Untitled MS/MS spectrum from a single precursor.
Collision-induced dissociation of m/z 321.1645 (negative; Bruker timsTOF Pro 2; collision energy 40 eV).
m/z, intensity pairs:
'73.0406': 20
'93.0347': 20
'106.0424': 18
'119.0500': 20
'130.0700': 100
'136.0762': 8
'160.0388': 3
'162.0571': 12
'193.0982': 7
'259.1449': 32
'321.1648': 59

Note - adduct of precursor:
[M-H]-
Which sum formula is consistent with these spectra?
C17H26N2O2S
Functional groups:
phenol, urea, thioether, benzene ring
Molecular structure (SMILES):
CN(C(=O)NCCc1ccc(O)cc1)C1CCC(SCC)C1
